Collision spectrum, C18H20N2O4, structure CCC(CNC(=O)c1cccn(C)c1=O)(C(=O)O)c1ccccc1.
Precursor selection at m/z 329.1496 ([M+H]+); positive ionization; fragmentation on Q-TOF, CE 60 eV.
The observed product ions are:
s > 30 %: 136.040 [C7H6NO2+] | m 5–30 %: 78.034 [C5H4N+]	80.050 [C5H6N+]	91.054 [C7H7+]	108.045 [C6H6NO+] | w ≤ 5 %: 106.029 [C6H4NO+]
Ion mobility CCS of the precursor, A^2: 173.3
